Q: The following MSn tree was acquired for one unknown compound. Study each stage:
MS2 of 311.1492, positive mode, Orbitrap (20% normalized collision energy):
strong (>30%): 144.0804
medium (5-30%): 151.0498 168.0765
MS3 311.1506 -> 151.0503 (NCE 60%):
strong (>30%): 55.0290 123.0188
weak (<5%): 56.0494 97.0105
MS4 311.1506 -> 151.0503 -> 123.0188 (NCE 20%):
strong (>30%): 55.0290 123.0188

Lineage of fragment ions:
C17H19N4O2+ -(C10H12N2)-> C7H7N2O2+ -(C2H4)-> C5H3N2O2+
Adduct: [M+H]+
Formula: C17H18N4O2
Smiles: Cc1cc2cc(CNC(=O)c3cnn4c3OCCC4)ccc2[nH]1
